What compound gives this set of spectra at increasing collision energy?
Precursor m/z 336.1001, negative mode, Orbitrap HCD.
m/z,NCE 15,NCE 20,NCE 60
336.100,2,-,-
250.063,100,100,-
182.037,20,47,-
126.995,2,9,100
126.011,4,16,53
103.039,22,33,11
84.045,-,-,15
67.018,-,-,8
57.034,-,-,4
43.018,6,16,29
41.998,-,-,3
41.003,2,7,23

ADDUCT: [M-H]-
FRAGMENTS: 250.063 C13H13ClNO2-, 84.045 C4H6NO-, 43.018 C2H3O-, 41.003 C2HO-
FORMULA: C17H20ClNO4
SMILES: CC(C)(Oc1ccc(Cl)cc1)C(=O)NCCC(O)c1ccco1
